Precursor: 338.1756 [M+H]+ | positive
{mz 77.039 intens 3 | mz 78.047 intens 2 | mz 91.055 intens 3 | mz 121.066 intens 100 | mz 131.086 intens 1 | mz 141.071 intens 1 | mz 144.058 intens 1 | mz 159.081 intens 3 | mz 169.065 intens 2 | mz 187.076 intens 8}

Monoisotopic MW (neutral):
337.1678
Possible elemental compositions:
C14H29ClN3O2P (-0.8 ppm), C21H23NO3 (+1.6 ppm), C11H21F6N5 (-5.3 ppm), C16H23F4NO2 (+5.4 ppm), C16H21F2N5O (-9.2 ppm); 35 CHNOPSFCl formulas within 10 ppm
Candidate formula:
C21H23NO3
Annotate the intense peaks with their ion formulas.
187.076 C12H11O2+; 159.081 C11H11O+; 121.066 C8H9O+; 91.055 C7H7+; 77.039 C6H5+
Which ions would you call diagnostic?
121.066 = methoxybenzyl; 91.055 = benzyl/tropylium; 77.039 = phenyl
Deduced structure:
COc1ccc(CN(C)C(=O)C2CC23CCOc2ccccc23)cc1
MS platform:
Bruker timsTOF Pro 2
Energy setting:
40 eV
CCS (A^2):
180.8
